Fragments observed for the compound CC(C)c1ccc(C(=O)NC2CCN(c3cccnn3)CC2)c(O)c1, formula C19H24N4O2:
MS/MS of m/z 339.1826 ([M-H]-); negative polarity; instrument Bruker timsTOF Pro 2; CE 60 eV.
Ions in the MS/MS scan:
MAJOR: 119.051 [C8H7O-],120.058 [C6H6N3-] | MODERATE: 133.066 [C9H9O-],135.082 [C9H11O-],160.078 [C10H10NO-],323.152 [C18H19N4O2-] | MINOR: 144.046 [C9H6NO-],178.088 [C10H12NO2-],204.103 [C12H14NO2-]
CCS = 193.6
